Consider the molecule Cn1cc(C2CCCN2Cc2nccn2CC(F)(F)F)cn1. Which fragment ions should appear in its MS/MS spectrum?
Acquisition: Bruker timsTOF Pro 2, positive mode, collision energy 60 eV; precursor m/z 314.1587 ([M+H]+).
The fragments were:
mz,RA,Ion
77.0395,5.2,
81.0457,7.1,C4H5N2+
82.0534,8.5,C4H6N2+
92.0498,3.6,C6H6N+
93.0577,10.6,
94.0656,19.1,C6H8N+
95.0610,100.0,C5H7N2+
106.0658,3.4,C7H8N+
108.0814,10.8,C7H10N+
119.0610,4.7,C7H7N2+
120.0687,7.8,
131.0421,19.7,C5H5F2N2+
133.0767,10.9,C8H9N2+
135.0922,40.4,C8H11N2+
151.0484,55.6,C5H6F3N2+
163.0483,31.4,C6H6F3N2+
CCS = 166.3
